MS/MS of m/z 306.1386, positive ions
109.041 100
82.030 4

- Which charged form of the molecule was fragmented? [M+H]+
- Candidate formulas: C14H19N5OS (+1.0 ppm), C8H21F2N5O3S (-6.5 ppm), C10H21F2NO7 (+8.9 ppm); 27 CHNOPSFCl formulas within 10 ppm
- Empirical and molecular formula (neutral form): C14H19N5OS
- Please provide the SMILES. Cc1csc(N2CCCN(C(=O)c3cnn(C)c3)CC2)n1
- Which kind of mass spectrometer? Bruker timsTOF Pro 2
- Collision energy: 60 eV
- CCS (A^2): 165.1
